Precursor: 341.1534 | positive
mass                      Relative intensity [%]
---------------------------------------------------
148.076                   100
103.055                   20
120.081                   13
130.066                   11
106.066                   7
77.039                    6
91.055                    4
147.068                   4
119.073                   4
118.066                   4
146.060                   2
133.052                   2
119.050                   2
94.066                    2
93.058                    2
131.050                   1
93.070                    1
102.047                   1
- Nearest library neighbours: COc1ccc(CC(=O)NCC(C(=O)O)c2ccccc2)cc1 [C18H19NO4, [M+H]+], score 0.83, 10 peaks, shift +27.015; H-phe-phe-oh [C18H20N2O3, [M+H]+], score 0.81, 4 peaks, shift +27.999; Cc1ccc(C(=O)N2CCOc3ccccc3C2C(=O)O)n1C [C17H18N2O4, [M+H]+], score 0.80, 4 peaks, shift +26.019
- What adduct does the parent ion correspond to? [M+H]+
- Based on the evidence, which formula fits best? C16H24N2O4S
- Which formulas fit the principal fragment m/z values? 148.076 C9H10NO+; 147.068 C9H9NO+; 130.066 C9H8N+; 120.081 C8H10N+; 106.066 C7H8N+; 103.055 C8H7+; 91.055 C7H7+; 77.039 C6H5+
- What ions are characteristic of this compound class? 91.055 = benzyl/tropylium; 77.039 = phenyl
- Functional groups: carboxylic acid; aniline nitrogen; sulfonamide; benzene ring
- What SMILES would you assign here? O=C(O)CCc1cccc(NS(=O)(=O)N(C)C2CCCCC2)c1
- Molecule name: 3-(3-{[cyclohexyl(methyl)sulfamoyl]amino}phenyl)propanoic acid
- Instrument: Bruker timsTOF Pro 2
- Energy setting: 60 eV
- CCS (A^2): 172.1
